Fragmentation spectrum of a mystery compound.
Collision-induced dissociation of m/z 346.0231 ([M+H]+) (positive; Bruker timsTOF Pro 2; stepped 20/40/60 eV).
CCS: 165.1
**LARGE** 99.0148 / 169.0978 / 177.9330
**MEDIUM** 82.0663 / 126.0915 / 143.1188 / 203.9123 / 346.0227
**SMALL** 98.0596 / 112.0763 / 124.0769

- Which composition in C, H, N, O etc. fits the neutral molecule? C12H16BrN3O2S
- Functional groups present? lactam; urea; thiophene; aryl bromide
- Annotation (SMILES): CN1CC(CCNC(=O)Nc2cscc2Br)CC1=O
- Common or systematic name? 1-(4-bromothiophen-3-yl)-3-[2-(1-methyl-5-oxopyrrolidin-3-yl)ethyl]urea
